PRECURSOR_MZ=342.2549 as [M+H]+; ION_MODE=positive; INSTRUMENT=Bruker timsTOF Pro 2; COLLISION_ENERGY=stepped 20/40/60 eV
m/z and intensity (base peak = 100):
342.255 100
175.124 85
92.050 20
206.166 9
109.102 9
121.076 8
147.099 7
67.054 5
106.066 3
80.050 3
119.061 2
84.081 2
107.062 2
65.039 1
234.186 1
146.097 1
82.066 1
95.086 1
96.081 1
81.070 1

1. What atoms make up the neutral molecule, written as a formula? C21H31N3O
2. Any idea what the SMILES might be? CN(C(=O)CC1CC2CCC1C2)C1CCN(Cc2ccncc2)CC1
